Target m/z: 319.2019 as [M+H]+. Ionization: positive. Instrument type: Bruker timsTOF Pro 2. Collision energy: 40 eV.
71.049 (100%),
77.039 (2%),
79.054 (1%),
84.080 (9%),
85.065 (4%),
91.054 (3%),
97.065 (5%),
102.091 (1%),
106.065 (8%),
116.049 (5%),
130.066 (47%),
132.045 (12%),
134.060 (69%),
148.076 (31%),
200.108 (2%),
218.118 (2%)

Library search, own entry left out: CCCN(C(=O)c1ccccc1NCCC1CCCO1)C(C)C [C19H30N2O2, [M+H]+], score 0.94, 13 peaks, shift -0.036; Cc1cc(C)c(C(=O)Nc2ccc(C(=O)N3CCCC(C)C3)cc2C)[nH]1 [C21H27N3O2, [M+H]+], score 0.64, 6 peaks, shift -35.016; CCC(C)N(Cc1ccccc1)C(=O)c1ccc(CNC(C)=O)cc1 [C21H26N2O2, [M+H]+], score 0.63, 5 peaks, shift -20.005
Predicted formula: C18H26N2O3
Q: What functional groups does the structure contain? amide; alcohol; aniline nitrogen; benzene ring; pyrrolidine
What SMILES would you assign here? O=C(c1ccccc1NCCC1CCCO1)N1CCCC1CO
